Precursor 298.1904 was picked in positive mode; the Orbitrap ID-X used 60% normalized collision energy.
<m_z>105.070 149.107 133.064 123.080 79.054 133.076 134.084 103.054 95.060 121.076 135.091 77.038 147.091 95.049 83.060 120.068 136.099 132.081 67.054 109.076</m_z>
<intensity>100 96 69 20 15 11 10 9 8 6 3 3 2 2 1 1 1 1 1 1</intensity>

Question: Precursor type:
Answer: [M+H]+
Question: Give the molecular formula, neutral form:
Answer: C18H23N3O
Question: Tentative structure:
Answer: Cc1ccc(C)c(C(=O)NCC2CCCn3cc(C)nc32)c1
